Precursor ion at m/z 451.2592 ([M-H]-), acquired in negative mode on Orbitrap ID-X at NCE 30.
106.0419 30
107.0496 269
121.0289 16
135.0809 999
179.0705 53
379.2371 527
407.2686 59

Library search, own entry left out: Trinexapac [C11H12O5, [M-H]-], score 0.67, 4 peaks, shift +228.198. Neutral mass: 452.2675. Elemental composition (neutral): C27H36N2O4. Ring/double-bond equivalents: 11. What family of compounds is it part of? Organoheterocyclic compounds > Piperidines > Phenylpiperidines. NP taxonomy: Terpenoids > Diterpenoids. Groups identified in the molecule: carboxylic acid, amide, aniline nitrogen, benzene ring, piperidine. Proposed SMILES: CCOc1cc(CC(=O)NC(CC(C)C)c2ccccc2N2CCCCC2)ccc1C(=O)O. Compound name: Repaglinide. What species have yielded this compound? Salvia regla.
